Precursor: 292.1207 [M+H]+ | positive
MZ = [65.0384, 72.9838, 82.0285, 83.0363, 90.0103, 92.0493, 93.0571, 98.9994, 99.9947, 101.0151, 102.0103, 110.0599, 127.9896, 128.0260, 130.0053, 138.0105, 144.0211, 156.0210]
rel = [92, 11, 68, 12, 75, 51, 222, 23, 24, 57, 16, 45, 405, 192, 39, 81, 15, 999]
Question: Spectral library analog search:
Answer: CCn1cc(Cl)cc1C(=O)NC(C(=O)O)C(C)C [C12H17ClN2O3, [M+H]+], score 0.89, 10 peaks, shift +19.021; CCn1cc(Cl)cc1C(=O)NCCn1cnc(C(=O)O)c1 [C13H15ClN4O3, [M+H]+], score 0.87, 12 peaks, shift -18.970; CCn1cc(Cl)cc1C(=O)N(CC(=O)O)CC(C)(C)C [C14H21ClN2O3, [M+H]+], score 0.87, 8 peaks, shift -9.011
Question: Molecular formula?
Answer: C15H18ClN3O
Question: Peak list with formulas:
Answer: 156.0210 C7H7ClNO+, 138.0105 C7H5ClN+, 128.0260 C6H7ClN+, 127.9896 C5H3ClNO+, 93.0571 C6H7N+
Question: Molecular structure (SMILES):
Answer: C(=O)(NCC(N)c1ccccc1)c1cc(Cl)cn1CC
Question: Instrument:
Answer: Orbitrap ID-X
Question: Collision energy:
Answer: 60% (normalized)
